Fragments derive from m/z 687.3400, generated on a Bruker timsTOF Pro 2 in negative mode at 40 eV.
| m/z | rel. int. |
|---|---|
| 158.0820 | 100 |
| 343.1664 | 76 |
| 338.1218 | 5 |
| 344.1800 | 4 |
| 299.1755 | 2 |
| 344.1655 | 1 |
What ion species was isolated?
[2M-H]-
MolecularFormula:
C19H24N2O4
Number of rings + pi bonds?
9
Functional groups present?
carboxylic acid; amide; benzene ring; indole
Annotation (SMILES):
C(C(=O)N(CC(=O)O)C1CCOCC1)c1cn(CC)c2ccccc12
Name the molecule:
2-[2-(1-ethyl-1H-indol-3-yl)-N-(oxan-4-yl)acetamido]acetic acid
